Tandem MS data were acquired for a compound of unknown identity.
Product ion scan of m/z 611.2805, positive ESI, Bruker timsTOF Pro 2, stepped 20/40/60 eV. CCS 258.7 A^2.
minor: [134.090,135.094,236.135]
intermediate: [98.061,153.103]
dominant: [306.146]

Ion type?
[2M+H]+
Predicted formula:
C15H19N3O4
Report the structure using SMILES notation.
Cc1ccc(N2CCN(C(=O)C3CCC(=O)N3C)CC2=O)o1
